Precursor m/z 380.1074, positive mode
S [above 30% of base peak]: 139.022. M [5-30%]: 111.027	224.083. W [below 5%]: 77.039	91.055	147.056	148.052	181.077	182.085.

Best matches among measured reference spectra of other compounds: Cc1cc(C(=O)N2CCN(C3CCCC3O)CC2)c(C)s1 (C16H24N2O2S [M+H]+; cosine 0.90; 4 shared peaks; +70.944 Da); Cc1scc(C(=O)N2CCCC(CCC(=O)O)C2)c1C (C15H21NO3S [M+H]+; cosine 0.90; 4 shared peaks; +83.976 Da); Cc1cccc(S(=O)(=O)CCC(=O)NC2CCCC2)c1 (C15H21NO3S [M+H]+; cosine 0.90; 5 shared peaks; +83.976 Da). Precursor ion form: [M+H]+. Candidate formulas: C15H20F2NO6P (+1.3 ppm), C11H24Cl2FN5O2S (-2.8 ppm), C20H17N3O3S (+2.8 ppm), C20H20ClF2NS (+7.4 ppm), C12H15F6N3O4 (+9.1 ppm); 136 CHNOPSFCl formulas within 10 ppm. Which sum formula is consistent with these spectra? C20H17N3O3S. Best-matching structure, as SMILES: Cc1ccc(S(=O)(=O)c2ccc(Cn3nc4ccccn4c3=O)cc2)cc1. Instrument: Bruker timsTOF Pro 2. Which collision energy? 40 eV. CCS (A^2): 198.6.
